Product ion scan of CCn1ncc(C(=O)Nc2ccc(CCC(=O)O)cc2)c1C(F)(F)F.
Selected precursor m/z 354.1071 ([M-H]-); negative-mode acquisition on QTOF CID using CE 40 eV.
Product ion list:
{163.050, 100%}
{190.051, 35%}
{138.011, 28%}
{146.061, 21%}
{234.048, 13%}
{262.079, 11%}
{123.037, 11%}
{118.031, 11%}
CCS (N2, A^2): 173.6
